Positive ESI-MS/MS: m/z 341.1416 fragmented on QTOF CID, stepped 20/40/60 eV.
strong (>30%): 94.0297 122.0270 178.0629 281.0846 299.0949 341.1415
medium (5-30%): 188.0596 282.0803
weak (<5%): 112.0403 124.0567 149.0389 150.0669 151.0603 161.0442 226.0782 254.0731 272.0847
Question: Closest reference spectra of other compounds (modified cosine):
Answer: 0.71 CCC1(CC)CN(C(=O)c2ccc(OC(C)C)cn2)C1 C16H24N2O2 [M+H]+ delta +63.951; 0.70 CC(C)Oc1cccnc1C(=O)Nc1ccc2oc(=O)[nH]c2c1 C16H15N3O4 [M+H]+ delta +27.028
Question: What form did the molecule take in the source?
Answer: [M+H]+
Question: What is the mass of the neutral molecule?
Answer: 340.1336
Question: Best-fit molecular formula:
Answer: C18H17FN4O2
Question: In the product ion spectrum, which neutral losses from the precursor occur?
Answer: C3H6 (propene) to 299.0949
Question: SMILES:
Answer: CC(C)Oc1cccc(C(=O)Nc2cnn(-c3ccccc3F)c2)n1
